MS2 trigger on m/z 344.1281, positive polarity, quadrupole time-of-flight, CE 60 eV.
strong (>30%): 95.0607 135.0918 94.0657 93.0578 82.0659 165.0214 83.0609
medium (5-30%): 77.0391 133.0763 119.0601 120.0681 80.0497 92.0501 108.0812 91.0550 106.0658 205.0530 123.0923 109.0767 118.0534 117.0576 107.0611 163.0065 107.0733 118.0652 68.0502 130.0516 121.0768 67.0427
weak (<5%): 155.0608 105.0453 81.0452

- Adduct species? [M+H]+
- What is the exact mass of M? 343.1200
- Which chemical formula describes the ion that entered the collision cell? C17H19ClN5O+
- Propose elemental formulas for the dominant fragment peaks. 135.0918 C8H11N2+; 95.0607 C5H7N2+; 94.0657 C6H8N+
- Suggest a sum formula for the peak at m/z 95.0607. C5H7N2+
- What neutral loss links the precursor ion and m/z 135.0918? C9H8ClN3O
- Do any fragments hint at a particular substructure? 77.0391 = phenyl
- Composition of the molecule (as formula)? C17H18ClN5O
- Rings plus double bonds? 11
- Substructures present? amide; tertiary amine; nitrile; benzene ring; pyrrolidine; pyrazole; aryl chloride
- Canonical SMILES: Cn1nccc1C1CCCN1CC(=O)Nc1ccc(C#N)c(Cl)c1
